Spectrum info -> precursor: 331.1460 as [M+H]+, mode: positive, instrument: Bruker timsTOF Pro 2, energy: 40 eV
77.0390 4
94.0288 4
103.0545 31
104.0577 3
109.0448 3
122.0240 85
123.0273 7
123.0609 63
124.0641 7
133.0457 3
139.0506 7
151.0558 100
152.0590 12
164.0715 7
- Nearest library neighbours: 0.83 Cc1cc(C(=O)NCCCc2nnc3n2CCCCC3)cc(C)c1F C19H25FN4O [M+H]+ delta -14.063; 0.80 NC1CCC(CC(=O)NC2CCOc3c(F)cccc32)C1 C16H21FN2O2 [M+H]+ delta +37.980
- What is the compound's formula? C18H19FN2O3
- Write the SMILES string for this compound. c12cc(F)ccc1OCCC2NC(=O)c1cccnc1OC(C)C
